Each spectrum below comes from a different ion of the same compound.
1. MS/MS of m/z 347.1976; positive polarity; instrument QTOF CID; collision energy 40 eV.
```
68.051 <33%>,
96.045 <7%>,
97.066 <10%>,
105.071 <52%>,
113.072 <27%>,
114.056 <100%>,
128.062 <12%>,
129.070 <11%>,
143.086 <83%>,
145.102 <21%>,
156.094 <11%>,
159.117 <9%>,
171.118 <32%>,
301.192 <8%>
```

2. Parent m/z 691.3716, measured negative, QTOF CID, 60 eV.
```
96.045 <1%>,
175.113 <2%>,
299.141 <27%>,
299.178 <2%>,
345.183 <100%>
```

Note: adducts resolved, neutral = 346.1903 from 347.1976 as [M+H]+; 346.1894 from 691.3716 as [2M-H]-.
1. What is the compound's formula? C19H26N2O4
2. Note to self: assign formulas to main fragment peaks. from the [2M-H]- precursor, 345.183 C19H25N2O4-; 299.141 C17H19N2O3-
3. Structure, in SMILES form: Cc1ccccc1C1(CNC(=O)C2CCC(C(=O)O)N2)CCOCC1
